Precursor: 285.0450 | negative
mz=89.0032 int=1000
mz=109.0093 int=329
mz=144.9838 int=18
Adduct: [M-H]-
Formula: C12H12ClFN2O3
Fragments: 109.0093 C6H2FO-; 89.0032 C6HO-
Name: 3-chloro-5-fluoro-2-hydroxy-N-(1-methyl-2-oxopyrrolidin-3-yl)benzamide
Smiles: CN1CCC(NC(=O)c2cc(F)cc(Cl)c2O)C1=O
Instrument: Bruker timsTOF Pro 2
Collision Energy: 60 eV
Ccs: 162.4
